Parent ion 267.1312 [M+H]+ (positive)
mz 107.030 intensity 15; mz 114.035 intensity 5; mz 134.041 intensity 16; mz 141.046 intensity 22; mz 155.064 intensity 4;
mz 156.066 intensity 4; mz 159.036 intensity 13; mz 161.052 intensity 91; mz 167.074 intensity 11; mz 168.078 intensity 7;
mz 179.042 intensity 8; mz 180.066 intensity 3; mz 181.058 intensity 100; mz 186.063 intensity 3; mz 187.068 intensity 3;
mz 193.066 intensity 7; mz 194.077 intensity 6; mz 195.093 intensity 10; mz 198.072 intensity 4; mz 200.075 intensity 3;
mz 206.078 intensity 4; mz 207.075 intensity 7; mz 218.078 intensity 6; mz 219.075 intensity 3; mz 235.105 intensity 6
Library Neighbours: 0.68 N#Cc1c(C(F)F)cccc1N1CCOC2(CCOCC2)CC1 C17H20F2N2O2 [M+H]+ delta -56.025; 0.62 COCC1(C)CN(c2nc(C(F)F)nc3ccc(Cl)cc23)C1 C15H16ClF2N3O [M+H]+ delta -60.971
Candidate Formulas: C9H14N8O2 (-0.2 ppm), C14H16F2N2O (+3.2 ppm), C14H19FN2S (-5.2 ppm), C9H16F6N2 (+8.1 ppm), C11H20F2N2OS (-9.5 ppm); 18 CHNOPSFCl formulas within 10 ppm
Formula: C14H16F2N2O
Precursor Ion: C14H17F2N2O+
Fragments: 218.078 C13H10F2N+, 207.075 C11H9F2N2+, 194.077 C11H10F2N+, 181.058 C9H7F2N2+, 179.042 C9H5F2N2+
Groups: methoxy; aniline nitrogen; nitrile; benzene ring; piperidine
Smiles: COC1CCN(c2cccc(C(F)F)c2C#N)CC1
Instrument: Bruker timsTOF Pro 2
Collision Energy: 40 eV
Ccs: 157.1
